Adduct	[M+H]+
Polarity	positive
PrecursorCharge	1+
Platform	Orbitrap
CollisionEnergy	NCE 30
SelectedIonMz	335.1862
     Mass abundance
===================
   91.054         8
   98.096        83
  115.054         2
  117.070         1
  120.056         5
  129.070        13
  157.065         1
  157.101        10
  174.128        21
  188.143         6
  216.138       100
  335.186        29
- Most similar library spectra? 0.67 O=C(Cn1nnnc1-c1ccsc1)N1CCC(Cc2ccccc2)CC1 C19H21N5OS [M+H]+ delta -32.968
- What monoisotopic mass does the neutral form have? 334.1794
- Which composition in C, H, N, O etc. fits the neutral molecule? C20H22N4O
- Assigned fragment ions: 216.138 C14H18NO+; 174.128 C12H16N+; 157.101 C12H13+; 129.070 C10H9+; 98.096 C6H12N+
- What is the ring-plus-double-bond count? 12
- Which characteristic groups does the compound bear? amide; benzene ring
- Structural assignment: O=C(Cn1nnc2ccccc21)N1CCCCCC1c1ccccc1
